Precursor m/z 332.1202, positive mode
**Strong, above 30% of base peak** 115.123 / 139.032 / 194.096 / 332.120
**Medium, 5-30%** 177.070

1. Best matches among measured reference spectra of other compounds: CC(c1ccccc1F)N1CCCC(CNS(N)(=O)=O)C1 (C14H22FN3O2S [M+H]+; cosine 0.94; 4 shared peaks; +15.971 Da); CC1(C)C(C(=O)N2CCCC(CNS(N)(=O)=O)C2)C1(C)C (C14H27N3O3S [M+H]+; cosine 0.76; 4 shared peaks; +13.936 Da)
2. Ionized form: [M+H]+
3. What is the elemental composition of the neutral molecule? C14H22ClN3O2S
4. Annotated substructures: tertiary amine, sulfonamide, benzene ring, piperidine, aryl chloride
5. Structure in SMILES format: C(NS(N)(=O)=O)C1CCCN(C(C)c2ccccc2Cl)C1
6. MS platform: Bruker timsTOF Pro 2
7. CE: 20 eV
8. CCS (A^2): 171.1
